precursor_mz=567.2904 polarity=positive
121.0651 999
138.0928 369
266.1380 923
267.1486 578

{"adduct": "[2M+H]+", "neutral_mass": "283.1420", "formula": "C14H21NO5", "fragments": "266.1380 C14H20NO4+; 138.0928 C8H12NO+; 121.0651 C8H9O+", "smiles": "CC1OCCOC1C(=O)NC1C2CCC(C2)C1C(=O)O", "instrument": "Bruker timsTOF Pro 2", "collision_energy": "60 eV", "ccs": "230.6"}
